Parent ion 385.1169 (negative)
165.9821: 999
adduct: [M+HCOO]-
candidate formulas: C16H21ClN2O4 (-0.8 ppm), C15H24ClF2O2P (+4.8 ppm), C14H20ClF3N2O2 (+6.3 ppm); 71 CHNOPSFCl formulas within 10 ppm
formula: C16H21ClN2O4
fragments: 165.9821 C8H3ClO2-
groups: amide, methoxy, benzene ring, pyrrolidine, aryl chloride
smiles: C1(OC)CC(C(N)=O)N(C(=O)Cc2cccc(Cl)c2OCC)C1
instrument: Bruker timsTOF Pro 2
collision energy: 60 eV
ccs: 188.6
